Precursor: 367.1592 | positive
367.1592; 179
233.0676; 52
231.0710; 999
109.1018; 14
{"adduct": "[M+H]+", "neutral_mass": "366.1514", "formula": "C20H22N4OS", "smiles": "C(#N)c1c(SC)nn(-c2ccccc2)c1NC(=O)CC1CC2CCC1C2", "instrument": "Bruker timsTOF Pro 2", "collision_energy": "20 eV", "ccs": "193.4"}
